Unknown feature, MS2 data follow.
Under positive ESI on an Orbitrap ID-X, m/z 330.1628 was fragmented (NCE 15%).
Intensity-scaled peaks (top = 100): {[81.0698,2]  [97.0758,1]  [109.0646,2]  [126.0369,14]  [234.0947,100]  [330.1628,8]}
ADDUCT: [M+H]+
FORMULA: C18H23N3OS
SMILES: c1csc(C(CNC(=O)C2CC=CCC2)n2nc(C)cc2C)c1
